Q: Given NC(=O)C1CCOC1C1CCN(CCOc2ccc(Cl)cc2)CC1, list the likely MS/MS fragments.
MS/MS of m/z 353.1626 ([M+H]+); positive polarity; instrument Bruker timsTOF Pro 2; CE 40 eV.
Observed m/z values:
	71.0503 | 48 = C4H7O+
	84.0808 | 64 = C5H10N+
	93.0723 | 12
	108.0811 | 23 = C7H10N+
	110.0587 | 30 = C6H8NO+
	110.0969 | 24 = C7H12N+
	141.0811 | 17
	147.0800 | 18 = C10H11O+
	152.1096 | 21
	153.0771 | 13
	154.1218 | 67 = C9H16NO+
	155.0242 | 15
	170.1061 | 30 = C8H14N2O2+
	225.1599 | 52 = C12H21N2O2+
	250.0973 | 26 = C14H17ClNO+
	353.1648 | 100 = C18H26ClN2O3+
CCS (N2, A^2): 191.2
